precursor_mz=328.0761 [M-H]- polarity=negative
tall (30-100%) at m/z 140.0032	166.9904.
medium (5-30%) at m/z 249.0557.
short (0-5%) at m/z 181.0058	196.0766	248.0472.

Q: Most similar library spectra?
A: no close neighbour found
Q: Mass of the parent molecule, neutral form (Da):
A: 329.0830
Q: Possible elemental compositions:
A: C15H17ClFNO4 (+1.1 ppm), C16H13ClFN5 (-3.0 ppm), C9H18ClFN5O3P (+4.2 ppm), C12H16F4NO3P (+9.1 ppm); 70 CHNOPSFCl formulas within 10 ppm
Q: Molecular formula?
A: C15H17ClFNO4
Q: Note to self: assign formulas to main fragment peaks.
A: 249.0557 C13H10FO4-, 166.9904 C8H4ClO2-, 140.0032 C7H5ClO-
Q: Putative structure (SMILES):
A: COc1ccc(Cl)cc1CC(=O)N1CCC(CF)(C(=O)O)C1
Q: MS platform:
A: Bruker timsTOF Pro 2
Q: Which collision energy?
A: 40 eV
Q: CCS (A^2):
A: 173.6
